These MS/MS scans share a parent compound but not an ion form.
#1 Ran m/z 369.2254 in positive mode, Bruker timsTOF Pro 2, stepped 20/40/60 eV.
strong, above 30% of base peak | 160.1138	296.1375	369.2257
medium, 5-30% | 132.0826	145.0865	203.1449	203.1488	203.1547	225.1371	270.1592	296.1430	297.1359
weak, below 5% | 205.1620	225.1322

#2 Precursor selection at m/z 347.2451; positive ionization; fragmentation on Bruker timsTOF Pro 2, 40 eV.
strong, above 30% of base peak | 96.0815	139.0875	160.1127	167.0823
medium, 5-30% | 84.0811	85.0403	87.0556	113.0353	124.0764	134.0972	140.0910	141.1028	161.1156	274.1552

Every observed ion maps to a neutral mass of 346.2362 from 369.2254 as [M+Na]+, 346.2378 from 347.2451 as [M+H]+.
Q: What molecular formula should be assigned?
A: C19H30N4O2
Q: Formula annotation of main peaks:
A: from the [M+Na]+ precursor, 225.1371 C13H18N2Na+; 160.1138 C11H14N+; 145.0865 C8H12NNa+; 132.0826 C9H10N+
Q: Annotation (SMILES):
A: Cc1ccc(NC2CCN(CC(=O)NC(=O)NC(C)(C)C)CC2)cc1
